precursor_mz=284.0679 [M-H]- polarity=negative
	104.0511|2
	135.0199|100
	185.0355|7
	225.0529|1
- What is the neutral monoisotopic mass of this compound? 285.0750
- Give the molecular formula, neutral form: C14H11N3O4
- Major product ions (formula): 135.0199 C6H3N2O2-
- Structure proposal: Cn1c(=O)oc2c(C(=O)Nc3ccncc3O)cccc21
- Instrument: Bruker timsTOF Pro 2
- Energy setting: 40 eV
- Collision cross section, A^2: 164.2
